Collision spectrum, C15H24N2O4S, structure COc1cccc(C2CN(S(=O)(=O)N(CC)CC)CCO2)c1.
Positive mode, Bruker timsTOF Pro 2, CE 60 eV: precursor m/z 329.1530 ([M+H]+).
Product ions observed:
#peak_mz  Relative  ion
77.039  45  C6H5+
91.054  100  C7H7+
103.054  32  C8H7+
115.054  55  C9H7+
121.065  69  C8H9O+
130.065  88  C9H8N+
131.073  90  C9H9N+
132.045  67
146.061  45  C9H8NO+
147.069  61  C9H9NO+
160.076  38  C10H10NO+
162.092  34  C10H12NO+
CCS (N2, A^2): 163.7
